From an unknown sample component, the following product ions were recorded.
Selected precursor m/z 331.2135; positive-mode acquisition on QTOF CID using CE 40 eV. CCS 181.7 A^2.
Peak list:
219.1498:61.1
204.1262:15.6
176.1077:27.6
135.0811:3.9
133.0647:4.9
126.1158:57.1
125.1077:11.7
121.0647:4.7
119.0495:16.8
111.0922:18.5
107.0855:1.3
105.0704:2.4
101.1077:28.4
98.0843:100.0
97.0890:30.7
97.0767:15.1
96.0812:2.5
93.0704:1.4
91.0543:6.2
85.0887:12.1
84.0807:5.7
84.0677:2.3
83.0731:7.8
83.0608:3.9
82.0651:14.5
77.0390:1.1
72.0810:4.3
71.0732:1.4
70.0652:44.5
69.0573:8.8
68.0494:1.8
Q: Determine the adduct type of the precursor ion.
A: [M+H]+
Q: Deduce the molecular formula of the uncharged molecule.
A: C18H26N4O2
Q: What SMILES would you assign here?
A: CC(C)c1nnc(CN2CCN(CCOc3ccccc3)CC2)o1
